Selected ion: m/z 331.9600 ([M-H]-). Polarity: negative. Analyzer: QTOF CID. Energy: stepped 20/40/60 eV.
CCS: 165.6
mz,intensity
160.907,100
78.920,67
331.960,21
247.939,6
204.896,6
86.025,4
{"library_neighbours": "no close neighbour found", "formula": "C11H12BrNO4S", "fragments": "247.939 C7H7BrNO2S-, 160.907 C4H2BrS-, 86.025 C3H4NO2-, 78.920 Br-", "smiles": "O=C(O)CC1CN(C(=O)c2sccc2Br)CCO1"}
